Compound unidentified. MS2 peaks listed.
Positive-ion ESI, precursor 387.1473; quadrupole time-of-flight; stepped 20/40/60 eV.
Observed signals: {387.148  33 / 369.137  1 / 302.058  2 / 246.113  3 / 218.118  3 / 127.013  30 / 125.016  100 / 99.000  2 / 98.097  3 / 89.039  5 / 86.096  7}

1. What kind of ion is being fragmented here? [M+H]+
2. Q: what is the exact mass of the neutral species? 386.1397
3. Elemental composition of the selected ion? C21H24ClN2O3+
4. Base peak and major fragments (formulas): 125.016 C7H6Cl+, 89.039 C7H5+, 86.096 C5H12N+
5. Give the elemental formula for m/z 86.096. C5H12N+
6. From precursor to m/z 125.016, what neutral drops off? C14H18N2O3
7. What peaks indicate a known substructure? 125.016 = chlorobenzyl
8. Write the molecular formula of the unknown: C21H23ClN2O3
9. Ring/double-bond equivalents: 11
10. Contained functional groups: amide, benzene ring, piperidine, aryl chloride
11. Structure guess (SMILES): O=C(COc1ccccc1C(=O)N1CCCCC1)NCc1cccc(Cl)c1
